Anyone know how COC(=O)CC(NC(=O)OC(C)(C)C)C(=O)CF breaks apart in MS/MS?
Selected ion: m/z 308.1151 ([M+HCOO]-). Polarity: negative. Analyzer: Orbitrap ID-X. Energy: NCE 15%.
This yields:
mz,intensity,formula
41.998,9,CNO-
44.998,100,CHO2-
168.030,39,C7H6NO4-
188.036,9,
